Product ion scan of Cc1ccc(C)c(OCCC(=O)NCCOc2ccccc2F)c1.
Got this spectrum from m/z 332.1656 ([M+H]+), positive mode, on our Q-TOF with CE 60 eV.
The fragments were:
[77.039 <23>, 79.055 <28> C6H7+, 91.055 <22> C7H7+, 95.030 <13> C6H4F+, 98.060 <12> C5H8NO+, 103.055 <22> C8H7+, 105.070 <100> C8H9+, 109.045 <18> C7H6F+]
